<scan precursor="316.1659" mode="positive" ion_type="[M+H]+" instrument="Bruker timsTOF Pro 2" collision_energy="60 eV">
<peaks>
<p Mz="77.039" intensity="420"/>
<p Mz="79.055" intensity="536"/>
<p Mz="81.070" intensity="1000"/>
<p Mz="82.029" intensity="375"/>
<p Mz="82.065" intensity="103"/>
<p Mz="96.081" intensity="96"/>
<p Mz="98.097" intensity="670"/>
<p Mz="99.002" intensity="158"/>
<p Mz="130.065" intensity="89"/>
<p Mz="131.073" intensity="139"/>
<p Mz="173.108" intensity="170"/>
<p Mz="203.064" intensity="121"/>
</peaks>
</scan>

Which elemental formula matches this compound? C17H21N3O3. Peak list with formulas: 98.097 C6H12N+, 81.070 C6H9+, 79.055 C6H7+. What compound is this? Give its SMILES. Cc1noc(-c2ccccc2)c1NC(=O)N1CC(C)CC(O)C1.
